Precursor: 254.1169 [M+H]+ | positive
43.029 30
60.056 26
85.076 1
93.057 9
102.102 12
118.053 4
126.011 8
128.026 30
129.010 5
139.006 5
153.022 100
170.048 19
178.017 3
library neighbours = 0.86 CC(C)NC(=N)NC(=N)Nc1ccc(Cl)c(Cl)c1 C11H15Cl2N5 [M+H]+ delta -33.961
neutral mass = 253.1094
formula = C11H16ClN5
class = Organonitrogen compounds / Guanidines
smiles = CC(C)N=C(N)N=C(N)Nc1ccc(Cl)cc1
name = chlorguanide
instrument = Orbitrap ID-X
collision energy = 60% (normalized)
